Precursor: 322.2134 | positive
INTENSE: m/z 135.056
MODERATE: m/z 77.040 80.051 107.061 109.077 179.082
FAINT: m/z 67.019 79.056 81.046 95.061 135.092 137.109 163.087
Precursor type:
[M+H]+
What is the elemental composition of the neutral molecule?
C17H27N3O3
2D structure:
OC1CC(CCNC(=O)c2c3c(nn2CC)C(C)OC(C)C3)C1
MS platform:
Bruker timsTOF Pro 2
Which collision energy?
60 eV
Collision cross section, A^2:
184.7
